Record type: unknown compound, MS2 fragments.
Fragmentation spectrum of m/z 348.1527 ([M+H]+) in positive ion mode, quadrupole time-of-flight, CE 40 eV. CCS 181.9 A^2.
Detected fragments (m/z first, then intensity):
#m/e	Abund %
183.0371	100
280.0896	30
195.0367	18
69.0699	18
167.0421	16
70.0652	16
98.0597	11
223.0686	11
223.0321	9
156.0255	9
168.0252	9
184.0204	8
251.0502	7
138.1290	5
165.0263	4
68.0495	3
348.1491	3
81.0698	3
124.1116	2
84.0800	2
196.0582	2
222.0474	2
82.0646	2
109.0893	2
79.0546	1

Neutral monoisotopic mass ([M+H]+): 348.1527 - 1.0073 = 347.1454 Da
Mass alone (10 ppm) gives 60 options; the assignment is C18H19F2N3O2, error +2.6 ppm, RDBE 10.
MS2 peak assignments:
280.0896 C13H12F2N3O2+, loss of C5H8
223.0321 C10H5F2N2O2+, loss of C8H15N
195.0367 C9H5F2N2O+, loss of C9H15NO
183.0371 C8H5F2N2O+, loss of C10H15NO
167.0421 C8H5F2N2+, loss of C10H15NO2
138.1290 C9H16N+, loss of C9H4F2N2O2
98.0597 C5H8NO+, loss of C13H12F2N2O
70.0652 C4H8N+, loss of C14H12F2N2O2
69.0699 C5H9+, loss of C13H11F2N3O2
These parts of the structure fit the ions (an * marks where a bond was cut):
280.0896 *N(C(=O)Cn1cnc2cc(F)c(F)cc2c1=O)C1CC1
223.0321 *C(=O)Cn1cnc2cc(F)c(F)cc2c1=O
195.0367 *Cn1cnc2cc(F)c(F)cc2c1=O
183.0371 *n1cnc2cc(F)c(F)cc2c1=O
Formula C18H19F2N3O2 - structure CC(C1CC1)N(C(=O)Cn1cnc2cc(F)c(F)cc2c1=O)C1CC1.
